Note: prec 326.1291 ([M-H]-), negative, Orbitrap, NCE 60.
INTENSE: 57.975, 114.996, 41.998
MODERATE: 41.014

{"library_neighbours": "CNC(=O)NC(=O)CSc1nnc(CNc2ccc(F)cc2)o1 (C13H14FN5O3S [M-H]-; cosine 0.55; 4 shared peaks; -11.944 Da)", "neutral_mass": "327.1365", "candidate_formulas": "C13H21N5O3S (-0.4 ppm), C11H15F2N9O (-1.2 ppm), C10H19F2N5O5 (+2.9 ppm); 21 CHNOPSFCl formulas within 5 ppm", "formula": "C13H21N5O3S", "fragments": "114.996 C3H3N2OS-, 57.975 CNS-, 41.998 CNO-", "diagnostic_ions": "41.998 = cyanate", "smiles": "CNC(=O)NC(=O)CSc1nnc(CN2CCC(C)CC2)o1"}
